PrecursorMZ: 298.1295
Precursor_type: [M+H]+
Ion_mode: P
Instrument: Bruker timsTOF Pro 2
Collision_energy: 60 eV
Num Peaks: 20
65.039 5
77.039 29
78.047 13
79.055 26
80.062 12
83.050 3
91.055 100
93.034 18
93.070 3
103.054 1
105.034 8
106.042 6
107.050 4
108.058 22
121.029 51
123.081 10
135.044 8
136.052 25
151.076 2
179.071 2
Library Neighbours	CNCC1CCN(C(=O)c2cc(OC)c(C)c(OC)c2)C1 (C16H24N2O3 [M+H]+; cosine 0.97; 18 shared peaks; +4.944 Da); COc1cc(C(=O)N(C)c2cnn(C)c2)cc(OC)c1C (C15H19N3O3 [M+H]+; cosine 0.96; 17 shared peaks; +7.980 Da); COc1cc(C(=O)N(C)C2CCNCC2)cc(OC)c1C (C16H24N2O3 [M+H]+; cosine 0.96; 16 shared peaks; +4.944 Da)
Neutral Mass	297.1212
Candidate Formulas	C10H15F4N5O (+3.2 ppm), C14H19NO6 (+3.3 ppm), C8H20FN7S2 (+5.6 ppm), C13H14F3N5 (+7.0 ppm); 24 CHNOPSFCl formulas within 10 ppm
Formula	C14H19NO6
Rdbe	6
Smiles	COc1cc(C(=O)NCC(C)(O)C(=O)O)cc(OC)c1C
